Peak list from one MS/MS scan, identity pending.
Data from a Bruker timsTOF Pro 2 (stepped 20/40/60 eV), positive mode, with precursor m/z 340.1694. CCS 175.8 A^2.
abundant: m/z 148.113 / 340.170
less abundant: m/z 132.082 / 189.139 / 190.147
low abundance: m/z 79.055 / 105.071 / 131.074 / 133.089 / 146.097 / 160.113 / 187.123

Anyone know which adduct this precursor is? [M+H]+. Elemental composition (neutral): C16H25N3O3S. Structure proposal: Cc1cccc(C)c1N1CCN(S(=O)(=O)N2CCOCC2)CC1. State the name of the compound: 4-{[4-(2,6-dimethylphenyl)piperazin-1-yl]sulfonyl}morpholine.
